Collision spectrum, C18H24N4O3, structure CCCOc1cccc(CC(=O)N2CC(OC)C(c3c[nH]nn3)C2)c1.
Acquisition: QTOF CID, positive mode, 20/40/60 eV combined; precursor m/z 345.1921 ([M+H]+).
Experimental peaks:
- +++ (above 30% of base peak): 107.0499 137.0827 149.0966 169.1093 345.1927
- ++ (5-30%): 77.0388 80.0501 82.0652 92.0498 109.0765 112.0763 124.0764
